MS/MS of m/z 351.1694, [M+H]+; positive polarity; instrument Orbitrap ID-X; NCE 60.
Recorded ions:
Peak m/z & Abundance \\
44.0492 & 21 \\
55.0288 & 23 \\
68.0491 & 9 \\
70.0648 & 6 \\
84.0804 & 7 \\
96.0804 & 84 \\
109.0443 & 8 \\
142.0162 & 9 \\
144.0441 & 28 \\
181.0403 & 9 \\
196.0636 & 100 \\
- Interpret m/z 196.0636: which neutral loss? C7H13N3O
- Elemental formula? C16H23ClN6O
- Number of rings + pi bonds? 8
- Groups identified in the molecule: tertiary amine, aniline nitrogen, piperidine, pyrimidine, aryl chloride
- SMILES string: CC(C)c1noc(CN2CCC(N(C)c3ncc(Cl)cn3)CC2)n1
